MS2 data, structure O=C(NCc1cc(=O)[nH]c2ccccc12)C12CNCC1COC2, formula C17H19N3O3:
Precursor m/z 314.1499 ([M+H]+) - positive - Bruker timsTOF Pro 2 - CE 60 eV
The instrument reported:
#m/z (Th)	intensity	annotation
67.043	3	C4H5N+
67.055	2	C5H7+
80.050	6	C5H6N+
82.066	12	C5H8N+
83.050	18	C5H7O+
84.082	2	C5H10N+
94.066	6	C6H8N+
103.055	6
109.029	4	C6H5O2+
111.045	8	C6H7O2+
128.050	9	C9H6N+
130.066	100	C9H8N+
146.060	17	C9H8NO+
158.060	8	C10H8NO+
159.068	2	C10H9NO+
175.087	2	C10H11N2O+
Ion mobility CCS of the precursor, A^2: 179.0
